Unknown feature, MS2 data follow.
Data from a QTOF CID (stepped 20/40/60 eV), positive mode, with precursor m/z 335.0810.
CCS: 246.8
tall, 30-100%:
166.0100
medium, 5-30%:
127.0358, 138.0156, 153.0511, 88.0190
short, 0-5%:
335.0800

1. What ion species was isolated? [M+H]+
2. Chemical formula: C17H10F4N2O
3. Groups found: amide, nitrile, benzene ring, aryl fluoride
4. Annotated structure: N#Cc1cc(F)c(C(=O)NC2CC2c2c(F)cccc2F)c(F)c1
